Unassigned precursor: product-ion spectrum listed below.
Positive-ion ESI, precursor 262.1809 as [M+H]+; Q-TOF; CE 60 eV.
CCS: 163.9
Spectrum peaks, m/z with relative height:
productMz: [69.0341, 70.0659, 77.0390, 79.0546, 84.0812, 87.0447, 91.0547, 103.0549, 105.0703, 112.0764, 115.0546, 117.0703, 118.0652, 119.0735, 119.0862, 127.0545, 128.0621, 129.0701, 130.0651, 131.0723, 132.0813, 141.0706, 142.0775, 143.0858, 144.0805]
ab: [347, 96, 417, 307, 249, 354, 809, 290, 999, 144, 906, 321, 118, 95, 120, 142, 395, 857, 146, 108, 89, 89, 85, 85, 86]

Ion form [M+H]+; neutral M computed as 262.1809 - 1.0073 = 261.1736.
Formula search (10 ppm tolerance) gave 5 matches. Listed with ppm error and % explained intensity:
C9H23N7S +0.2 ppm, 9%
C13H24FNO3 -1.5 ppm, 16%
C16H23NO2 +2.9 ppm, 97%
C9H20FN7O +8.8 ppm, 40%
Formula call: C16H23NO2 | +2.9 ppm | RDBE 6
Sub-formulas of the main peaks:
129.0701 C10H9+, loss of C6H15NO2
128.0621 C10H8+, loss of C6H16NO2
117.0703 C9H9+, loss of C7H15NO2
115.0546 C9H7+, loss of C7H17NO2
105.0703 C8H9+, loss of C8H15NO2
91.0547 C7H7+, loss of C9H17NO2; benzyl/tropylium
87.0447 C4H7O2+, loss of C12H17N
77.0390 C6H5+, loss of C10H19NO2; phenyl
69.0341 C4H5O+, loss of C12H19NO
Bond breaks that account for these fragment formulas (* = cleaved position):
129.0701 *CC(C*)c1ccccc1C
105.0703 *C(*)c1ccccc1C
91.0547 *c1ccccc1C
87.0447 *CCCC(=O)O
What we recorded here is 4-[2-methyl-4-(2-methylphenyl)pyrrolidin-1-yl]butanoic acid, with formula C16H23NO2 and SMILES C(CCC(=O)O)N1CC(c2ccccc2C)CC1C.
